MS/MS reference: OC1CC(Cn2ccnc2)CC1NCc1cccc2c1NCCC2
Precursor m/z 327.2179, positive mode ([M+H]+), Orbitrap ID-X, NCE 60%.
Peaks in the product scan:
strong (>30%): 131.073 [C9H9N+] 146.096 [C10H12N+]
medium (5-30%): 130.065 [C9H8N+]
weak (<5%): 69.044 [C3H5N2+] 117.057 [C8H7N+] 118.065 [C8H8N+] 129.070 [C10H9+] 144.080 [C10H10N+]
